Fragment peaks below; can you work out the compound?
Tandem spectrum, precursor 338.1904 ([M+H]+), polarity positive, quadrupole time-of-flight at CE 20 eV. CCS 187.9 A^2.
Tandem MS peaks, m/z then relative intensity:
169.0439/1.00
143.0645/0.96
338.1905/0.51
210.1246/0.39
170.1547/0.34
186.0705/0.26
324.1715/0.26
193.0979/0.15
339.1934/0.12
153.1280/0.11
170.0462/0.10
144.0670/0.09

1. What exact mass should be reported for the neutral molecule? 337.1824
2. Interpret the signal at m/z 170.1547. C10H20NO+
3. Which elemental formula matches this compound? C17H27N3O2S
4. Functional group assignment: urea, thiazole
5. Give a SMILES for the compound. CC(CNC(=O)NC1CCOC2(CCCCC2)C1)c1nccs1
6. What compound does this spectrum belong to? 1-{1-oxaspiro[5.5]undecan-4-yl}-3-[2-(1,3-thiazol-2-yl)propyl]urea
